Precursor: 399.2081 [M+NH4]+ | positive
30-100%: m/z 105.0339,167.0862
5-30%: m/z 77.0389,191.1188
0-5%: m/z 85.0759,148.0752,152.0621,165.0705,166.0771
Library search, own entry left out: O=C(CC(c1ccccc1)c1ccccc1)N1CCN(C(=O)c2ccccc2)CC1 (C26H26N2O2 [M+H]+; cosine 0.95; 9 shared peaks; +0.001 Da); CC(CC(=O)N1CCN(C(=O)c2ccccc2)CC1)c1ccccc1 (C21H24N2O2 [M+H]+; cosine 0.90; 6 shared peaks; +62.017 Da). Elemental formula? C20H25F2NO4. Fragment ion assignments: 148.0752 C9H10NO+; 105.0339 C7H5O+; 77.0389 C6H5+. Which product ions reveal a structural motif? 105.0339 = benzoyl; 77.0389 = phenyl. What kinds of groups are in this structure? ester, amide, benzene ring. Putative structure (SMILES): CC(C)(C)OC(=O)COc1ccc(C(=O)NC2CC3(C2)CC(F)(F)C3)cc1. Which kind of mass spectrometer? Bruker timsTOF Pro 2. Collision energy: 40 eV. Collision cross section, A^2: 202.3.
